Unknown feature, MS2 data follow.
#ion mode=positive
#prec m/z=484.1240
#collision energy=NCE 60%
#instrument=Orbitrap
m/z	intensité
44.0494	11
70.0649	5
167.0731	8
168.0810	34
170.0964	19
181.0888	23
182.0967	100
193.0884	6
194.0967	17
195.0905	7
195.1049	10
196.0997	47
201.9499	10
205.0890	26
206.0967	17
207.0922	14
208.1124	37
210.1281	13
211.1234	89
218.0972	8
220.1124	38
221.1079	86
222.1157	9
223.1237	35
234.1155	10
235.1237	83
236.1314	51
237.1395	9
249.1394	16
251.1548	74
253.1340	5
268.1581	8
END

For [M+H]+ the neutral molecule weighs 484.1240 - 1.0073 = 483.1167.
The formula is C24H26BrN3O3 (+2.0 ppm, RDBE 13).
Product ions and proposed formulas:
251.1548 C17H19N2+, loss of C7H8BrNO3
236.1314 C16H16N2+, loss of C8H11BrNO3
235.1237 C16H15N2+, loss of C8H12BrNO3
221.1079 C15H13N2+, loss of C9H14BrNO3
220.1124 C16H14N+, loss of C8H13BrN2O3
211.1234 C14H15N2+, loss of C10H12BrNO3
208.1124 C15H14N+, loss of C9H13BrN2O3
196.0997 C13H12N2+, loss of C11H15BrNO3
182.0967 C13H12N+, loss of C11H15BrN2O3
Likely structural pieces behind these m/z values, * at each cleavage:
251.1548 *CC1CN(C)C2Cc3cn(C)c4cccc(c34)C2(*)C1
236.1314 *C1CN(C)C2Cc3cn(C)c4cccc(c34)C2(*)C1
235.1237 *C1CN(C)C2Cc3cn(C)c4cccc(c34)C2(*)C1
Result: nicergoline | C24H26BrN3O3 | COC12CC(COC(=O)c3cncc(Br)c3)CN(C)C1Cc1cn(C)c3cccc2c13
What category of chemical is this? Quinolines and derivatives / Indoloquinolines
